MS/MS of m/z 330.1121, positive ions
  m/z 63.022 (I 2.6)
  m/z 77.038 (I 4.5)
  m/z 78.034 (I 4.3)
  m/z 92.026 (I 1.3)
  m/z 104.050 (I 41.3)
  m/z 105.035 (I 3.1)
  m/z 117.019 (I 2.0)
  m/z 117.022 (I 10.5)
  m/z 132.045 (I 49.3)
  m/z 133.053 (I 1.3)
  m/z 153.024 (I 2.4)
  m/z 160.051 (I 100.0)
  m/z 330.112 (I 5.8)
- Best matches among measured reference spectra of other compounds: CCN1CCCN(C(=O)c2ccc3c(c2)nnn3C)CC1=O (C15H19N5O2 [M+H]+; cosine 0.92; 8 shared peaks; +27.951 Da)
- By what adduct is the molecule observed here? [M+H]+
- Neutral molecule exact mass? 329.1043
- Which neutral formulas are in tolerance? C16H16ClN5O (+1.5 ppm), C10H17F2N3O7 (+4.2 ppm), C19H14F3NO (+6.3 ppm); 61 CHNOPSFCl formulas within 10 ppm
- Which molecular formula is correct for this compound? C16H16ClN5O
- Major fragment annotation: 105.035 C7H5O+; 104.050 C7H6N+; 77.038 C6H5+
- Are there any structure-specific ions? 105.035 = benzoyl, 77.038 = phenyl
- RDB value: 11
- Putative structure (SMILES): c1cc(NCC)c(NC(=O)c2ccc3c(c2)nnn3C)cc1Cl
- Compound: N-[5-chloro-2-(ethylamino)phenyl]-1-methyl-1H-1,2,3-benzotriazole-5-carboxamide
- Instrument: Bruker timsTOF Pro 2
- Energy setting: stepped 20/40/60 eV
- Collision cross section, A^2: 181.2
